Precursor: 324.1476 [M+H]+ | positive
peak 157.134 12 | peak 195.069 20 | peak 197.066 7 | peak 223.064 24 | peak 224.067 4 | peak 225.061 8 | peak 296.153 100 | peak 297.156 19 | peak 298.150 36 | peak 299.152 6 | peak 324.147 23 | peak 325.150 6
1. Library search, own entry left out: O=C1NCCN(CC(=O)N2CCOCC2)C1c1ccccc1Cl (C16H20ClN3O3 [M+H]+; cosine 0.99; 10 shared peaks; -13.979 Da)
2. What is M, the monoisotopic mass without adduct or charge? 323.1401
3. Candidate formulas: C16H22ClN3O2 (+0.8 ppm), C14H18FN5O3 (+3.0 ppm), C12H20F3N5S (+3.6 ppm), C22H17N3 (-6.0 ppm); 35 CHNOPSFCl formulas within 10 ppm
4. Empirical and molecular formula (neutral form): C16H22ClN3O2
5. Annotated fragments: 296.153 C15H23ClN3O+, 223.064 C11H12ClN2O+, 195.069 C10H12ClN2+
6. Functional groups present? amide, lactam, tertiary amine, benzene ring, piperazine, aryl chloride
7. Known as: 2-[2-(2-chlorophenyl)-3-oxopiperazin-1-yl]-N-(2-methylpropyl)acetamide
8. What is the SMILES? CC(C)CNC(=O)CN1CCNC(=O)C1c1ccccc1Cl
9. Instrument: Bruker timsTOF Pro 2
10. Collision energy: 20 eV
11. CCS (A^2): 176.4
